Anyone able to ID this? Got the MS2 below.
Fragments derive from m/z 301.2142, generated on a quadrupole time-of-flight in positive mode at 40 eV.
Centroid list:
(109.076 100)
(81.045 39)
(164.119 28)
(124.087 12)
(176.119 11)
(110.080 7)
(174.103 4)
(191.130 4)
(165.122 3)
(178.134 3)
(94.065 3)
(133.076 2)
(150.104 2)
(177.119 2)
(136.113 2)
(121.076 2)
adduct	[M+H]+
formula	C16H24N6
smiles	CCn1nccc1CN1CCCC1c1ccc(N(C)C)nn1
name	6-{1-[(1-ethyl-1H-pyrazol-5-yl)methyl]pyrrolidin-2-yl}-N,N-dimethylpyridazin-3-amine
